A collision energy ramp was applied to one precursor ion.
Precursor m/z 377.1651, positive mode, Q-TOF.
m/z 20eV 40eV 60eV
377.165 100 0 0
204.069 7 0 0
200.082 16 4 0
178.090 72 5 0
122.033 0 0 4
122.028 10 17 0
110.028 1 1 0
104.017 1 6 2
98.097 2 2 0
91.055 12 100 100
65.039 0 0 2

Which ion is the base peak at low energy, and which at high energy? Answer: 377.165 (C18H25N4O3S+) and 91.055 (C7H7+), respectively.
Question: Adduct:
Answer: [M+H]+
Question: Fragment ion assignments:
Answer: 200.082 C11H10N3O+, 178.090 C7H16NO2S+, 122.028 C3H8NO2S+, 91.055 C7H7+
Question: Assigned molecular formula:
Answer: C18H24N4O3S
Question: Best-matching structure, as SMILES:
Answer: CC1(C)CCN(C(=O)Nc2cnn(Cc3ccccc3)c2)CCS1(=O)=O
Question: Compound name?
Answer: N-(1-benzyl-1H-pyrazol-4-yl)-7,7-dimethyl-1,1-dioxo-1lambda6,4-thiazepane-4-carboxamide
